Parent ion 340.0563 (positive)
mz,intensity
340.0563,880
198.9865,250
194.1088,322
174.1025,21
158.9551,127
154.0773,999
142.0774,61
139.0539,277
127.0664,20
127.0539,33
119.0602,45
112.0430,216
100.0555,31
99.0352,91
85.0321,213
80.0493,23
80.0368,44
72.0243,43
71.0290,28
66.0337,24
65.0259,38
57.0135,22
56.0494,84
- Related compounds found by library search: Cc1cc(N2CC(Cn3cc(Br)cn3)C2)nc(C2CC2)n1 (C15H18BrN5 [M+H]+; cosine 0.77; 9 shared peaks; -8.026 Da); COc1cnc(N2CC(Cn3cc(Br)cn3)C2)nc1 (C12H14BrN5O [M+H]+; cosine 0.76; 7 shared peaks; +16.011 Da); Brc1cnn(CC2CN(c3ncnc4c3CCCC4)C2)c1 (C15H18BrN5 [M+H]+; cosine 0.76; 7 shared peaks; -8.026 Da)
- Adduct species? [M+H]+
- Which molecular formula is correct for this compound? C13H15BrFN5
- Loss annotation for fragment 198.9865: C6H8FN3
- SMILES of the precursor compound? CCc1ncnc(N2CC(Cn3cc(Br)cn3)C2)c1F
- Name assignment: 4-{3-[(4-bromo-1H-pyrazol-1-yl)methyl]azetidin-1-yl}-6-ethyl-5-fluoropyrimidine
- Which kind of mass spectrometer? Orbitrap ID-X, MSn scans merged into one pseudo-MS2
- Which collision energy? NCE 20/40/45/60 merged
